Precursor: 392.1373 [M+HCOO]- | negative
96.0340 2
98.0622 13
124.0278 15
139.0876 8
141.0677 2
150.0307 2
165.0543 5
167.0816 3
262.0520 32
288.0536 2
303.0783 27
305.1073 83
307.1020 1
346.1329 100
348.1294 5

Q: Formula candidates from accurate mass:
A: C18H22ClN3O2 (-2.8 ppm), C14H15F2N9 (-7.9 ppm), C24H17N3 (-9.1 ppm); 63 CHNOPSFCl formulas within 10 ppm
Q: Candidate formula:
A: C18H22ClN3O2
Q: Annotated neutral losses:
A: CH2O2 (formic acid from the adduct) to 346.1329
Q: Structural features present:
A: urea, benzene ring, aryl chloride
Q: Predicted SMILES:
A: Cc1noc(C(C)C)c1NC(=O)NC1CC(c2ccc(Cl)cc2)C1
Q: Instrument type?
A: Bruker timsTOF Pro 2
Q: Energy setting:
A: stepped 20/40/60 eV
Q: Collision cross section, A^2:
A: 203.0
